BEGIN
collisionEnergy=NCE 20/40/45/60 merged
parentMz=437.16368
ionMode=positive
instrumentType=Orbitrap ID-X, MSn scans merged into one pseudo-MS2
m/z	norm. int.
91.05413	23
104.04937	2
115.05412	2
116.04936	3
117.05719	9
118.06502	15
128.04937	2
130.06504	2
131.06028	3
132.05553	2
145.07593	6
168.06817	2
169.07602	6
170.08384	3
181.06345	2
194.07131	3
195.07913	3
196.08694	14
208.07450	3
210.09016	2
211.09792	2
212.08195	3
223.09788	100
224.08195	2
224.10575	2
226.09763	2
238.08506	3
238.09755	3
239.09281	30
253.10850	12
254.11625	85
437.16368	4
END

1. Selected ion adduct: [M+H]+
2. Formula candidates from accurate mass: C11H24F3N8O5P (+1.1 ppm), C23H24N4O3S (-1.2 ppm), C12H29N4O11P (-1.5 ppm), C14H24F4N4O7 (-3.9 ppm); 109 CHNOPSFCl formulas within 5 ppm
3. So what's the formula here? C23H24N4O3S
4. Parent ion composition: C23H25N4O3S+
5. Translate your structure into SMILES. COc1ccc2nc(-c3ccc(C)c(NS(=O)(=O)c4cc(C)c(C)cc4C)c3)cn2n1
